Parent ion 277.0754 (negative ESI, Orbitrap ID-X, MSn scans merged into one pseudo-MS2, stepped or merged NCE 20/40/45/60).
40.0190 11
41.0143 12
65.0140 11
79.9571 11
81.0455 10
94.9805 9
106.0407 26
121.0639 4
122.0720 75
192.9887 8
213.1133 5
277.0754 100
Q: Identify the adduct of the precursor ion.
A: [M-H]-
Q: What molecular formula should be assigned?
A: C12H14N4O2S
Q: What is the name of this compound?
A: Sulfisomidine
Q: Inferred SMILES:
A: c1c(C)nc(C)nc1NS(=O)(=O)c1ccc(N)cc1
